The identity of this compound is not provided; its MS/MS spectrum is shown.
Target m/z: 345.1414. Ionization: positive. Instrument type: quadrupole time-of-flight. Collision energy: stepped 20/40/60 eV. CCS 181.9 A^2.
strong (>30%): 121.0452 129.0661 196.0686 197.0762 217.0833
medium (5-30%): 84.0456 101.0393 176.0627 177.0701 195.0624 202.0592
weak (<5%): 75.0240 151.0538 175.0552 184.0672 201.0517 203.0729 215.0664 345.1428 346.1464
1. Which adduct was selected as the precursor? [M+H]+
2. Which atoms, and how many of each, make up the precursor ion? C19H19F2N2O2+
3. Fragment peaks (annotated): 217.0833 C14H11F2+, 197.0762 C14H10F+, 196.0686 C14H9F+, 177.0701 C14H9+, 176.0627 C11H9FO+, 129.0661 C5H9N2O2+, 121.0452 C8H6F+, 84.0456 C4H6NO+
4. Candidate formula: C19H18F2N2O2
5. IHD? 11
6. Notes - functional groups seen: amide, lactam, benzene ring, aryl fluoride
7. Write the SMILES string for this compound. O=C1CCC(C(=O)NC(Cc2cccc(F)c2)c2cccc(F)c2)N1
8. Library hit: N-[1,2-bis(3-fluorophenyl)ethyl]-5-oxopyrrolidine-2-carboxamide
